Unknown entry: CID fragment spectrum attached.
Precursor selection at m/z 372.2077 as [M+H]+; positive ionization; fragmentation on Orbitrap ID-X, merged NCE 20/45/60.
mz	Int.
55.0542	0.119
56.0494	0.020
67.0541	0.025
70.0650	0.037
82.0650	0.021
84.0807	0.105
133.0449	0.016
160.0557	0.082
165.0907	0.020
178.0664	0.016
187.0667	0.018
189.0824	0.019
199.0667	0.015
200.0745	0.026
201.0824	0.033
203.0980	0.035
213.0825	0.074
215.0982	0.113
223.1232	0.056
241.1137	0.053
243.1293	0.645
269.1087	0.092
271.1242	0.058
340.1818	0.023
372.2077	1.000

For [M+H]+ the neutral molecule weighs 372.2077 - 1.0073 = 371.2004.
Neutral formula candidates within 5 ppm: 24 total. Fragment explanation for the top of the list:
C14H34N3O4PS -0.9 ppm, 94%
C21H26FN3O2 -1.3 ppm, 100%
C15H34ClN3O3S -1.4 ppm, 90%
C12H28F2N7O2P -1.6 ppm, 85%
C21H26FN3O2 explains the most fragment signal, so it is taken as the formula (-1.3 ppm, 10 rings plus double bonds).
Fragment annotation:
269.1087 C16H14FN2O+, loss of C5H13NO
243.1293 C15H16FN2+, loss of C6H11NO2
215.0982 C13H12FN2+, loss of C8H15NO2
84.0807 C5H10N+, loss of C16H17FN2O2; tetrahydropyridinium (piperidine type)
55.0542 C4H7+, loss of C17H20FN3O2
Substructures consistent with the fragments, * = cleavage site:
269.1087 *Cc1cc(N2CCCC(C(*)=O)C2)c2cc(F)ccc2n1
243.1293 *Cc1cc(N2CCCC(*)C2)c2cc(F)ccc2n1
84.0807 *C1CCCN(*)C1
55.0542 *CC1CC1
This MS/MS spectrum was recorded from COCc1cc(N2CCCC(C(=O)NCC3CC3)C2)c2cc(F)ccc2n1, which has the formula C21H26FN3O2.
